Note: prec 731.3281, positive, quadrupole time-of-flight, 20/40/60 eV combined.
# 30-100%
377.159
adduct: [2M+Na]+
neutral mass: 354.1692
formula: C19H22N4O3
